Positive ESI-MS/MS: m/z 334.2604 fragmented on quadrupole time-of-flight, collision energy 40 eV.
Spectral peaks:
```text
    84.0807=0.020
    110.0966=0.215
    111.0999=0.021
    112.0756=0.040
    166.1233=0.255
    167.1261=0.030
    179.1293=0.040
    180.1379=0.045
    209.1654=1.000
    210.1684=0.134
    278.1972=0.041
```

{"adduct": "[M+H]+", "neutral_mass": "333.2529", "diagnostic_ions": "84.0807 = tetrahydropyridinium (piperidine type)", "formula": "C18H31N5O", "rdbe": "6", "smiles": "n1cnn(C(C)(C)C)c1CN1CCC(CN2CCCCC2=O)CC1"}
